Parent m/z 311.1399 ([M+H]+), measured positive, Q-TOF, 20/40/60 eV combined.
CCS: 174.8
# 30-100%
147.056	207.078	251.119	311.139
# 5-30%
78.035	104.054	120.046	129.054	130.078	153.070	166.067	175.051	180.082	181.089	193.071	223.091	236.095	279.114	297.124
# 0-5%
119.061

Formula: C18H18N2O3
Name: rac-methyl 5-{[(1R,2R)-2-phenylcyclobutyl]carbamoyl}pyridine-2-carboxylate
Smiles: COC(=O)c1ccc(C(=O)NC2CCC2c2ccccc2)cn1
